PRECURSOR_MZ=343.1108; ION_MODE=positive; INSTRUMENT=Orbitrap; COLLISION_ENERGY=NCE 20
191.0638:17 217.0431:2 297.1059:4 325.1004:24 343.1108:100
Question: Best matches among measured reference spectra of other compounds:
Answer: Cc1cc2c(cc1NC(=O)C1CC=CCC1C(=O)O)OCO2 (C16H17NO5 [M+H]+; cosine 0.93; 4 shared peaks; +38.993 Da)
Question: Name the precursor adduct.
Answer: [M+H]+
Question: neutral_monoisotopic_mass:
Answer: 342.1038
Question: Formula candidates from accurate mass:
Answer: C18H18N2O3S (-0.8 ppm), C14H22F3O2PS (+1.5 ppm), C10H20ClFN6O2S (-1.7 ppm); 45 CHNOPSFCl formulas within 5 ppm
Question: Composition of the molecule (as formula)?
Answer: C18H18N2O3S
Question: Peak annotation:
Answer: 325.1004 C18H17N2O2S+, 297.1059 C17H17N2OS+, 191.0638 C10H11N2S+
Question: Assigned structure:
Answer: Cc1nc(-c2ccc(NC(=O)C3CC=CCC3C(=O)O)cc2)cs1
